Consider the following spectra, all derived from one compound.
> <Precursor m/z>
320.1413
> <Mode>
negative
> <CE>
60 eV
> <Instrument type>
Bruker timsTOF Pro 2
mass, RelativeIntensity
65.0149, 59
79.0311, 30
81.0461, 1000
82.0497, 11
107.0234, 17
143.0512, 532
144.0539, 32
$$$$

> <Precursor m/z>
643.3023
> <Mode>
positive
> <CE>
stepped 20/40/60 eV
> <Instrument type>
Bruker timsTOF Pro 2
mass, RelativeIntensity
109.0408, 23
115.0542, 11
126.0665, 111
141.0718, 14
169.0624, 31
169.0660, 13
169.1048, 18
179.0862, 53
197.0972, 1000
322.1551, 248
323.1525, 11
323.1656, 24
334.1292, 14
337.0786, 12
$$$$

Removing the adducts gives 321.1486 from 320.1413 as [M-H]-; 321.1475 from 643.3023 as [2M+H]+.
- What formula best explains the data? C19H19N3O2
- Annotate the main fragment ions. from the [M-H]- precursor, 143.0512 C10H7O-; 81.0461 C4H5N2-; 65.0149 C3HN2-
- Proposed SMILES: O=C(Cc1ccn[nH]1)NC1CCCOc2c1ccc1ccccc21
